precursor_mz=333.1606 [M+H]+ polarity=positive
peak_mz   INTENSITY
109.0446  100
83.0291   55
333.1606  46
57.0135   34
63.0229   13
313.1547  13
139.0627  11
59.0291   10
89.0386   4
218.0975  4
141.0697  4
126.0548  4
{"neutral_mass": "332.1536", "candidate_formulas": "C8H19F3N8O3 (+0.3 ppm), C18H21FN2O3 (-0.9 ppm), C14H25F4O2P (+1.5 ppm), C19H25O3P (-2.4 ppm), C15H22F2N2O4 (-4.3 ppm); 24 CHNOPSFCl formulas within 5 ppm", "formula": "C18H21FN2O3", "precursor_ion": "C18H22FN2O3+", "fragments": "313.1547 C18H21N2O3+; 218.0975 C13H13FNO+; 139.0627 C7H9NO2+; 109.0446 C7H6F+; 89.0386 C7H5+", "diagnostic_ions": "109.0446 = fluorobenzyl", "smiles": "O=c1cc(C)n(CC(=O)NC(C)C)cc1OCc1ccccc1F", "instrument": "Orbitrap ID-X, MSn scans merged into one pseudo-MS2", "collision_energy": "merged NCE 20/30/40/45/60"}
